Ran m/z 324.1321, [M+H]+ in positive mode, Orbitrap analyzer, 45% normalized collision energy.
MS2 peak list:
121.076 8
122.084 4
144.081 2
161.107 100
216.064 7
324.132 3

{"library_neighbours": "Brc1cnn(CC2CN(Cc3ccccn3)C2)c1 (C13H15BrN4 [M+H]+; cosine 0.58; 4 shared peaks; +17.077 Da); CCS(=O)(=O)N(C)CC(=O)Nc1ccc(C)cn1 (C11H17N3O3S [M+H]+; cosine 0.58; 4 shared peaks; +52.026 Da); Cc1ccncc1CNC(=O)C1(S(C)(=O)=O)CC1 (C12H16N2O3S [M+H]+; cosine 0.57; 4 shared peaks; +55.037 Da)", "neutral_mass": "323.1245", "candidate_formulas": "C12H22ClN3O5 (+0.1 ppm), C16H16F3N3O (+0.9 ppm), C12H18N7O2P (-3.5 ppm), C13H23ClFN3OS (+4.3 ppm), C15H21ClF3NO (-4.8 ppm); 22 CHNOPSFCl formulas within 5 ppm", "formula": "C16H16F3N3O", "smiles": "Cc1cc(N2CCC(Oc3ccc(C(F)(F)F)cn3)C2)ccn1"}
